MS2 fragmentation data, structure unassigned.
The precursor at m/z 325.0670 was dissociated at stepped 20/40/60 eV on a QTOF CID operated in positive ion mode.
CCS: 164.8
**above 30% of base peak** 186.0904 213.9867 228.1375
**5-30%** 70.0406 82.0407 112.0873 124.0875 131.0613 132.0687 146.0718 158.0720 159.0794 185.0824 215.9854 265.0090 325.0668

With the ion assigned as [M+H]+, the free molecule has mass 325.0670 - 1.0073 = 324.0597.
Allowing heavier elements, C13H17BrN4O fits at +3.5 ppm (RDBE 7).
Formulas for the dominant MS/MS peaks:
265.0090 C10H10BrN4+, loss of C3H8O
228.1375 C13H16N4+, loss of BrH2O
213.9867 C8H9BrNO+, loss of C5H9N3
185.0824 C10H9N4+, loss of C3H9BrO
124.0875 C6H10N3+, loss of C7H8BrNO
112.0873 C5H10N3+, loss of C8H8BrNO
82.0407 C3H4N3+, loss of C10H14BrNO
70.0406 C2H4N3+, loss of C11H14BrNO
Structural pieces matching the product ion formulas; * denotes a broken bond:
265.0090 *Cc1ccc(Br)c(NCc2ncnn2*)c1
228.1375 *Cc1ccc(*)c(NCc2ncnn2C(C)C)c1
213.9867 *CNc1cc(CO)ccc1Br
124.0875 *Cc1ncnn1C(C)C
The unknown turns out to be [4-bromo-3-({[1-(propan-2-yl)-1H-1,2,4-triazol-5-yl]methyl}amino)phenyl]methanol; its formula is C13H17BrN4O and its SMILES is CC(C)n1ncnc1CNc1cc(CO)ccc1Br.
